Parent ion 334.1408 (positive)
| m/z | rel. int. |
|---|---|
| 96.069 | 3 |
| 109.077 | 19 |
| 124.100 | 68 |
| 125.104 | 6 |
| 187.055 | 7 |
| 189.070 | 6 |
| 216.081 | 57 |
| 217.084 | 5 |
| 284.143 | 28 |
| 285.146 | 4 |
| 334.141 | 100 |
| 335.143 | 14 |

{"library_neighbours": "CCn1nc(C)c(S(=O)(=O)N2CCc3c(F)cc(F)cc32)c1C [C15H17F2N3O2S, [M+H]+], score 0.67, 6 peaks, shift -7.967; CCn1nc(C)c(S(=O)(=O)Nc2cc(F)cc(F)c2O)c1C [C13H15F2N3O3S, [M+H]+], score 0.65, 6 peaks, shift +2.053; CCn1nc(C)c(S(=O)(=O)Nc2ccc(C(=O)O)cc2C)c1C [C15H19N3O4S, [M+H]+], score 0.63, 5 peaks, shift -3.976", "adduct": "[M+H]+", "formula": "C14H21F2N3O2S", "smiles": "CCn1nc(C)c(S(=O)(=O)N2CCC3(C)C(C2)C3(F)F)c1C", "instrument": "Bruker timsTOF Pro 2", "collision_energy": "20/40/60 eV combined", "ccs": "170.8"}
